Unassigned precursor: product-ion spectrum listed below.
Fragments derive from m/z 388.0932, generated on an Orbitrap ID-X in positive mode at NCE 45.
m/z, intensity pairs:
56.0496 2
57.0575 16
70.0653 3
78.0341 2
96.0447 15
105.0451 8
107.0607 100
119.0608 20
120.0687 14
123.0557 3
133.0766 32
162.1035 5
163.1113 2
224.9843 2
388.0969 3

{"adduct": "[M+H]+", "neutral_mass": "387.0864", "formula": "C16H16F3N3O3S", "rdbe": "9", "groups": "sulfonamide; benzene ring; pyridine; trifluoromethyl", "smiles": "CN(C1CN(c2ccccn2)C1)S(=O)(=O)c1ccccc1OC(F)(F)F"}
